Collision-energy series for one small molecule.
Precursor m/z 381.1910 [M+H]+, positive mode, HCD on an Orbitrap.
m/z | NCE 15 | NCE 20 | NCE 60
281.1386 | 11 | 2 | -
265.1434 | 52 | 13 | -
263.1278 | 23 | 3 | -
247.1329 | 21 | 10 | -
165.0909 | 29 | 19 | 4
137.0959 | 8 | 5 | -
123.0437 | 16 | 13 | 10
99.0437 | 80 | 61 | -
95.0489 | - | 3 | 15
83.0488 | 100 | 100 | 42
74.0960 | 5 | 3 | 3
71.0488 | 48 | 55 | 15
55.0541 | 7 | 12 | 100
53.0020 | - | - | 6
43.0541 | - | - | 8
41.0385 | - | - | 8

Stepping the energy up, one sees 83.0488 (C5H7O+) lose its lead to 55.0541 (C4H7+).
1. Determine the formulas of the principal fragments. 281.1386 C15H21O5+; 265.1434 C15H21O4+; 263.1278 C15H19O4+; 247.1329 C15H19O3+; 165.0909 C10H13O2+; 123.0437 C7H7O2+; 99.0437 C5H7O2+; 95.0489 C6H7O+
2. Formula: C20H28O7
3. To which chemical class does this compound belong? Monoterpenoids
4. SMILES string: CC=C(C)C(=O)OC1C=C(CO)C(=O)C(OC(=O)C(C)=CCO)C1C(C)C
